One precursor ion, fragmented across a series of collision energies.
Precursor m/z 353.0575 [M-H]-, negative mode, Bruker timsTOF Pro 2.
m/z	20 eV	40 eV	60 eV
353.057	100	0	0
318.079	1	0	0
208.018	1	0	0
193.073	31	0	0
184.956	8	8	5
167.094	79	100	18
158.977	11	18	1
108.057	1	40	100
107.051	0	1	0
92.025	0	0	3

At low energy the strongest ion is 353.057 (C15H15Cl2N4O2-), but at high energy 108.057 (C5H6N3-) outgrows it.
FRAGMENTS	193.073 C8H9N4O2-, 167.094 C7H11N4O-, 158.977 C7H5Cl2-, 108.057 C5H6N3-
FORMULA	C15H16Cl2N4O2
SMILES	O=C(Cc1cc(Cl)ccc1Cl)NCC1CCC(c2ncn[nH]2)O1
